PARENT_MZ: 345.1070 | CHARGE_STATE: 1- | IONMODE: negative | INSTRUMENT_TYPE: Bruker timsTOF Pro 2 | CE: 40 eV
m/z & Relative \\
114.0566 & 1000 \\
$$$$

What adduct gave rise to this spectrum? [M-H]-
Neutral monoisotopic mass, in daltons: 346.1140
Formula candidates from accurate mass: C15H17F3N2O4 (+0.7 ppm), C12H22Cl2F2N4O (+1.2 ppm), C10H21ClF2N6OS (-3.3 ppm), C12H17F2N6O2P (+7.0 ppm), C12H21F3N2O4S (-9.1 ppm); 90 CHNOPSFCl formulas within 10 ppm
What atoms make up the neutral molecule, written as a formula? C15H17F3N2O4
Inferred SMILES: C(Oc1ccccc1CNC(=O)N1CCC(C(=O)O)C1)C(F)(F)F
